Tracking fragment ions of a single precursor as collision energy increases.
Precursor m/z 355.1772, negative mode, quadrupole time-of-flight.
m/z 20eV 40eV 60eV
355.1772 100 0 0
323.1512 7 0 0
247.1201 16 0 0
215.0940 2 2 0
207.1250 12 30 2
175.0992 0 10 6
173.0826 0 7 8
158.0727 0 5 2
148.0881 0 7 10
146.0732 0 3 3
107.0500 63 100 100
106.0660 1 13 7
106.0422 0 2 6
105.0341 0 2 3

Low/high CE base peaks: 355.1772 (C19H23N4O3-) / 107.0500 (C7H7O-).
adduct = [M-H]-
fragments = 247.1201 C12H15N4O2-; 207.1250 C10H15N4O-; 175.0992 C9H11N4-; 107.0500 C7H7O-; 106.0660 C7H8N-
formula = C19H24N4O3
smiles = COC1CC(c2nc(C3CC3)n[nH]2)N(C(=O)COc2ccc(C)cc2)C1
